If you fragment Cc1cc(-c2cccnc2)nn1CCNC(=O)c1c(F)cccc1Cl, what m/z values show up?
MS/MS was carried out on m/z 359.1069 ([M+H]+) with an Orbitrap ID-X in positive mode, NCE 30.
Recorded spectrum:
MZ	I	label
359.1067	18	C18H17ClFN4O+
200.0273	100	C9H8ClFNO+
186.1026	5	C11H12N3+
182.0167	3	C9H6ClFN+
160.0869	13	C9H10N3+
156.9851	9	C7H3ClFO+
